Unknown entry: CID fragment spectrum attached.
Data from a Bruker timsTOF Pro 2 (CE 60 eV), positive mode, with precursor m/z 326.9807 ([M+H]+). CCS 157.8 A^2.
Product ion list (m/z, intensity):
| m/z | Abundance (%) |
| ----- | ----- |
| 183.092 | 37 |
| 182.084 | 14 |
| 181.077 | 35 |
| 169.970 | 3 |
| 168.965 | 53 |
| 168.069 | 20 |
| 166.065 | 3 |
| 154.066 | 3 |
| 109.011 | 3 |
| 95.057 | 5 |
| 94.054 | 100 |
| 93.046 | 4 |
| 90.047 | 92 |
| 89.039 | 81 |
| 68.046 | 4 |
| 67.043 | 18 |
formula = C12H11BrN2O2S
name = 2-bromo-3-methyl-N-(pyridin-2-yl)benzene-1-sulfonamide
smiles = Cc1cccc(S(=O)(=O)Nc2ccccn2)c1Br
